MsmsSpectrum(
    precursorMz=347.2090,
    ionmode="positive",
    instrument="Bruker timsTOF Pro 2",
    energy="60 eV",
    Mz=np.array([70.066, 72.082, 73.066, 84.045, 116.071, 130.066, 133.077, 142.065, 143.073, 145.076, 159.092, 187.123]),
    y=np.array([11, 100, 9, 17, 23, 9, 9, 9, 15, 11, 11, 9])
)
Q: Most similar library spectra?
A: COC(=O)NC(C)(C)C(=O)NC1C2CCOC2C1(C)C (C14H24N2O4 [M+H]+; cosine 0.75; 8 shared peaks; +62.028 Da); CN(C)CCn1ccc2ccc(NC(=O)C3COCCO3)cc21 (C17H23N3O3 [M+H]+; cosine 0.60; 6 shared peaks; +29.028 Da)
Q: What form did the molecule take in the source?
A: [M+H]+
Q: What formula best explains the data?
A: C18H26N4O3
Q: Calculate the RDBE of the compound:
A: 8
Q: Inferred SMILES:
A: COC(=O)NC(C)(C)C(=O)Nc1ccc2c(ccn2CCN(C)C)c1
Q: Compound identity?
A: methyl N-[1-({1-[2-(dimethylamino)ethyl]-1H-indol-5-yl}carbamoyl)-1-methylethyl]carbamate
